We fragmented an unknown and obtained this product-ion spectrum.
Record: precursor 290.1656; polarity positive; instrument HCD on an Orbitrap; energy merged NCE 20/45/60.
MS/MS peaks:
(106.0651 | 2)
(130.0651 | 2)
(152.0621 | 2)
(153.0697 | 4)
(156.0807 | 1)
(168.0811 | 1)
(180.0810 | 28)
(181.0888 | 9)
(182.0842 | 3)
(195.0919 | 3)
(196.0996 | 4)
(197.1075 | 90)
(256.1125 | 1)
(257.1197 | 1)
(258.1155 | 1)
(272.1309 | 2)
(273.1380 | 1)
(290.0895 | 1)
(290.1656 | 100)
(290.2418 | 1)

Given [M+H]+, one obtains M = 290.1656 - 1.0073 = 289.1583 Da.
Neutral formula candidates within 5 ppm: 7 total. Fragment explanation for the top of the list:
C19H19N3 +1.5 ppm, 99%
C16H20FN3O -2.5 ppm, 77%
C9H17F2N9 +2.9 ppm, 98%
Tied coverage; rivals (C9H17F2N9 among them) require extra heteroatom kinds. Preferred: C19H19N3, +1.5 ppm, RDBE 12.
Breaking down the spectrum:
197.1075 C13H13N2+, loss of C6H7N
196.0996 C13H12N2+, loss of C6H8N
181.0888 C13H11N+, loss of C6H9N2
180.0810 C13H10N+, loss of C6H10N2
Match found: C19H19N3 / Nc1ccc(C(c2ccc(N)cc2)c2ccc(N)cc2)cc1
